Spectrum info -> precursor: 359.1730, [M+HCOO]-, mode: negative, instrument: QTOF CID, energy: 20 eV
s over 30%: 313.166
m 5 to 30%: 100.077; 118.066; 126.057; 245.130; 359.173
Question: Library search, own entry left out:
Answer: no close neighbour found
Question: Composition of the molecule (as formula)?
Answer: C17H22N4O2
Question: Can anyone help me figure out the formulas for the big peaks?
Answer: 313.166 C17H21N4O2-, 245.130 C14H17N2O2-, 126.057 C6H8NO2-, 118.066 C8H8N-, 100.077 C5H10NO-
Question: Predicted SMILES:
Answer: O=C(NCc1ccc(Cn2cccn2)cc1)NCC1(O)CCC1
Question: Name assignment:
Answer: 3-[(1-hydroxycyclobutyl)methyl]-1-({4-[(1H-pyrazol-1-yl)methyl]phenyl}methyl)urea
